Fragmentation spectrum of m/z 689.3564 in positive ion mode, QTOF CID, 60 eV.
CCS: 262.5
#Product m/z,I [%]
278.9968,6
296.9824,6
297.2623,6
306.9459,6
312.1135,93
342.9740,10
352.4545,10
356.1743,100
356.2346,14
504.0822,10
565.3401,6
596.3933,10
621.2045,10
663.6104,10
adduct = [2M+Na]+
fragments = 356.1743 C21H23N3NaO+
formula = C21H23N3O
smiles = Cc1ccc(C(CNC(=O)c2nccc3ccccc23)N(C)C)cc1
